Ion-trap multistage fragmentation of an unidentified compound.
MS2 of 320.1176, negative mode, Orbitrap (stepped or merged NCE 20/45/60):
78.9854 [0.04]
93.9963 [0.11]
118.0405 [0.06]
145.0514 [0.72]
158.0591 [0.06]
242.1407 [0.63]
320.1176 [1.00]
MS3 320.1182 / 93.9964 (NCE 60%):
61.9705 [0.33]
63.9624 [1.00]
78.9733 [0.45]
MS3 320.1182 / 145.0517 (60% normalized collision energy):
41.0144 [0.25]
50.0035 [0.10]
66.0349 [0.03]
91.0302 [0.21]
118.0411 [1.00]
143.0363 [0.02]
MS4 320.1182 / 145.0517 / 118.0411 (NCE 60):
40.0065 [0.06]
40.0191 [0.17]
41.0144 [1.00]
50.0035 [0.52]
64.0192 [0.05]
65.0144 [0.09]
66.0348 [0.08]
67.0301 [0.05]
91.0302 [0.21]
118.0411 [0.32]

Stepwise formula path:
C14H18N5O2S-, minus C13H14N4 gives CH4NO2S-
C14H18N5O2S-, minus C7H13NO2S gives C7H5N4-, minus CHN gives C6H4N3-
Q: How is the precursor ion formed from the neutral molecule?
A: [M-H]-
Q: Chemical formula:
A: C14H19N5O2S
Q: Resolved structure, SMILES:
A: CS(=O)(=O)N1CCC(CNc2ncnc3cnccc23)CC1
